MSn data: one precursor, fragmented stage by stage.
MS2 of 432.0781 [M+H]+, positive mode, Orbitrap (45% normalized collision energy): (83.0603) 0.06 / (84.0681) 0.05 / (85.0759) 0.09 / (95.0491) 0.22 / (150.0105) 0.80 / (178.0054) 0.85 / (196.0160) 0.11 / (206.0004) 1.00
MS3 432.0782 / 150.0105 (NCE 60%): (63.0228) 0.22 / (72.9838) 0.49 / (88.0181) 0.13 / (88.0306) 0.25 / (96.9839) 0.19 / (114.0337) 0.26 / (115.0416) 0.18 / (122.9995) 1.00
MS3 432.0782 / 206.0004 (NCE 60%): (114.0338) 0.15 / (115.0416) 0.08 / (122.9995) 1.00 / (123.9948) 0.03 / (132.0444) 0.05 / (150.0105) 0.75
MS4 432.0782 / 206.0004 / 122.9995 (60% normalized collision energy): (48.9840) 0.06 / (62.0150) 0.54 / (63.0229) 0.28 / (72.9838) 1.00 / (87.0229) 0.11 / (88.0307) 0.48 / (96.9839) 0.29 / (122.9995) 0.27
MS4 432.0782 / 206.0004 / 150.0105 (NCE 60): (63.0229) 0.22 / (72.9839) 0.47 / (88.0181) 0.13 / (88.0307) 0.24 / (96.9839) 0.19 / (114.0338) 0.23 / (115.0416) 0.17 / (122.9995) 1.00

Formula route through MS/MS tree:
C20H19ClN3O4S+, minus C12H14N2O4S gives C8H5ClN+
C20H19ClN3O4S+, minus C10H14N2O2S gives C10H5ClNO2+, minus C2O2 gives C8H5ClN+
What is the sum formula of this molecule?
C20H18ClN3O4S
Proposed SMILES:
O=C(c1cc(=O)[nH]c2ccc(Cl)cc12)N1CCN(S(=O)(=O)c2ccccc2)CC1
